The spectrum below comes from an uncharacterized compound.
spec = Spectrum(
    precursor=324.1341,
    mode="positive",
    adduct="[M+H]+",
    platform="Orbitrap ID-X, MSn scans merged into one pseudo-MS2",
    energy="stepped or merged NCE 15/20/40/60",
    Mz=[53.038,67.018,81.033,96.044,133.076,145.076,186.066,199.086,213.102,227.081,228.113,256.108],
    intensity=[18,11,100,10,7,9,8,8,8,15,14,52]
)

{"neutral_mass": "323.1270", "fragments": "256.108 C14H14N3O2+; 81.033 C5H5O+; 53.038 C4H5+", "formula": "C18H17N3O3", "groups": "lactam, benzene ring, furan", "smiles": "Cc1ccc(-c2noc(C3CC(=O)N(Cc4ccco4)C3)n2)cc1"}
